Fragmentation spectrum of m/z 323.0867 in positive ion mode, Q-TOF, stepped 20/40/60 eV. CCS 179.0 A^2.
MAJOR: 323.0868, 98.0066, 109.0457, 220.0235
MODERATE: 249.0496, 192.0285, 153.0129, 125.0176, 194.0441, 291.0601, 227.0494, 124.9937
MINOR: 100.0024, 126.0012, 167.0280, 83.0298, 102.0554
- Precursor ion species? [M+H]+
- What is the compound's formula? C15H15FN2O3S
- Any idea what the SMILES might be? c1(Cc2ncc(C(=O)NCCC(=O)OC)s2)ccc(F)cc1
